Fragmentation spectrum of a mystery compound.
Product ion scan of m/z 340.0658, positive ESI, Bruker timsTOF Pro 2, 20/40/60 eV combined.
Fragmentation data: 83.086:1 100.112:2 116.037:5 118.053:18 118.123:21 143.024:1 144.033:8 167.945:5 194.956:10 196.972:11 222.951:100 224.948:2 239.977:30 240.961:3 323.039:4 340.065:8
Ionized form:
[M+H]+
Give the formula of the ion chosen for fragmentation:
C14H19BrN3O2+
Assign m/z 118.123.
C6H16NO+
Seeing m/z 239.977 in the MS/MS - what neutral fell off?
C6H12O
What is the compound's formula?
C14H18BrN3O2
Ring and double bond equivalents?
7
Predicted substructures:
amide; alcohol; pyridine; aryl bromide
Enter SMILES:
C(=O)(NC(C)(CO)CCC)c1c[nH]c2ncc(Br)cc12
